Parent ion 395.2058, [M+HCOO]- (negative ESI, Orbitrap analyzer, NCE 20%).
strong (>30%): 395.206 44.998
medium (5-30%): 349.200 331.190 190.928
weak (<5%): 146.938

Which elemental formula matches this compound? C20H30O5. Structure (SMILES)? C=C1C(=O)C23C(O)CC4C(C)(C)CCC(O)C4(CO)C2CCC1C3O. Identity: kamebakaurin. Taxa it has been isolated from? Isodon umbrosus, Isodon excisus, Isodon rubescens, Isodon henryi, among others.
